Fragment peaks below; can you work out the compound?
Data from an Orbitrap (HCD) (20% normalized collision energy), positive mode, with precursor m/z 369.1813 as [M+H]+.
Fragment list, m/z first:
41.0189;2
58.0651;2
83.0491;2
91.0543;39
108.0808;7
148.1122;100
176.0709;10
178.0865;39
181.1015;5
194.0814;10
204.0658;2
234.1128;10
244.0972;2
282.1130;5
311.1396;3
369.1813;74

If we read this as [M+H]+, the neutral should be 369.1813 - 1.0073 = 368.1740 Da.
For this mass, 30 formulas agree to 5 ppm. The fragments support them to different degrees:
C14H24N8O2S -0.7 ppm, 89%
C21H24N2O4 +1.1 ppm, 99%
C18H25FN2O5 -2.0 ppm, 93%
C16H25ClN6O2 +3.5 ppm, 93%
C15H25N6O3P +3.9 ppm, 99%
Equal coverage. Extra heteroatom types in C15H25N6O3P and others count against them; C21H24N2O4 stands (+1.1 ppm, RDBE 11).
Formulas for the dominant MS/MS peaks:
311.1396 C18H19N2O3+, loss of C3H6O
234.1128 C13H16NO3+, loss of C8H9NO
194.0814 C10H12NO3+, loss of C11H13NO
178.0865 C10H12NO2+, loss of C11H13NO2
176.0709 C10H10NO2+, loss of C11H15NO2
148.1122 C10H14N+, loss of C11H11NO4
108.0808 C7H10N+, loss of C14H15NO4
91.0543 C7H7+, loss of C14H18N2O4; benzyl/tropylium
The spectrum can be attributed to N~4~,N~5~-dibenzyl-2,2-dimethyl-1,3-dioxolane-4,5-dicarboxamide, C21H24N2O4, CC1(C)OC(C(=O)NCc2ccccc2)C(C(=O)NCc2ccccc2)O1.
